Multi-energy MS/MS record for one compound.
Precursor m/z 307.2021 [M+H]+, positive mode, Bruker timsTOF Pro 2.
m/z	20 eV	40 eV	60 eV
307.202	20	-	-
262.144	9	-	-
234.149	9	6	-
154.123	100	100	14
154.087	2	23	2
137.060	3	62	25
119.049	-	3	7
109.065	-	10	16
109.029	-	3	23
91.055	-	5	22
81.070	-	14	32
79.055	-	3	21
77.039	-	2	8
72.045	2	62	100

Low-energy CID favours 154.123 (C9H16NO+), whereas high-energy CID favours 72.045 (C3H6NO+).
Formula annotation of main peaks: 154.123 C9H16NO+; 154.087 C8H12NO2+; 137.060 C8H9O2+; 109.065 C7H9O+; 91.055 C7H7+; 81.070 C6H9+; 79.055 C6H7+; 72.045 C3H6NO+. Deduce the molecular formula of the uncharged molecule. C17H26N2O3. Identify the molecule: N-[3-(dimethylcarbamoyl)cyclohexyl]-3-(propan-2-yl)furan-2-carboxamide. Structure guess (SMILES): CC(C)c1ccoc1C(=O)NC1CCCC(C(=O)N(C)C)C1.
